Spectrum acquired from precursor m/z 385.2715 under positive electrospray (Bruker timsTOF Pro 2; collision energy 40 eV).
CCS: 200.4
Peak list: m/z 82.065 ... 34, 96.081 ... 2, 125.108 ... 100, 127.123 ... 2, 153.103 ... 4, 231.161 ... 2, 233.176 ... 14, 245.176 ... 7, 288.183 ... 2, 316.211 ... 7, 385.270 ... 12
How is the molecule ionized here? [M+H]+. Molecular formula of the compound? C21H32N6O. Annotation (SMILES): C1CCN2CCN1C(C(=O)N1CCC(c3nccc(N4CCCC4)n3)CC1)C2.
